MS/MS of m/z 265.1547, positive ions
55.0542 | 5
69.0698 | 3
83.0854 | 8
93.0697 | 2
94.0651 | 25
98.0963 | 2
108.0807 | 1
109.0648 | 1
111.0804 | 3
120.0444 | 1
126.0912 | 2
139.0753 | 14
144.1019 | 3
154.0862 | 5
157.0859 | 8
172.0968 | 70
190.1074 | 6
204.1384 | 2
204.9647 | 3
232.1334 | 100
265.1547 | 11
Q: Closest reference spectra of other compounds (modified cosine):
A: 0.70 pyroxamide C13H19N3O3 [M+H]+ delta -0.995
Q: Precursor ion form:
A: [M+H]+
Q: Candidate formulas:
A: C14H20N2O3 (+0.1 ppm), C12H22F2N2S (+0.9 ppm), C8H21N6O2P (+4.0 ppm), C11H21FN2O4 (-4.2 ppm); 6 CHNOPSFCl formulas within 5 ppm
Q: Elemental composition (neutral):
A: C14H20N2O3
Q: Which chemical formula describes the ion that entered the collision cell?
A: C14H21N2O3+
Q: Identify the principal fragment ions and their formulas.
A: 232.1334 C14H18NO2+; 172.0968 C8H14NO3+; 157.0859 C8H13O3+; 154.0862 C8H12NO2+; 139.0753 C8H11O2+; 94.0651 C6H8N+; 83.0854 C6H11+; 55.0542 C4H7+
Q: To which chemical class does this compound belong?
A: Benzene and substituted derivatives
Q: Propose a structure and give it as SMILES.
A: O=C(CCCCCCC(=O)Nc1ccccc1)NO
Q: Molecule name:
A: Vorinostat
Q: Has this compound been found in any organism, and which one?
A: Humicola fuscoatra
Q: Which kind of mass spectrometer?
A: Orbitrap ID-X
Q: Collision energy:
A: NCE 15
